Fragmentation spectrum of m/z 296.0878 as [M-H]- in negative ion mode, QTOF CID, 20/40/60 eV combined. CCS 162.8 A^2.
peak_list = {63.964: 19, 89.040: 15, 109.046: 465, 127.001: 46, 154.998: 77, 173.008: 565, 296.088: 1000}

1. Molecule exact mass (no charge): 297.0947
2. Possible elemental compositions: C13H16FN3O2S (+1.2 ppm), C18H13F2NO (-4.9 ppm), C16H15N3OS (+5.0 ppm), C11H15F4N3S (+9.4 ppm); 34 CHNOPSFCl formulas within 10 ppm
3. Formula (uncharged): C13H16FN3O2S
4. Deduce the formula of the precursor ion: C13H15FN3O2S-
5. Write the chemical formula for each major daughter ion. 173.008 C7H6FO2S-; 154.998 C7H4FOS-; 109.046 C7H6F-
6. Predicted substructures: sulfonamide, benzene ring, pyrazole, aryl fluoride
7. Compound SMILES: c1(S(=O)(=O)Nc2c(C)nn(C)c2C)ccc(F)cc1C
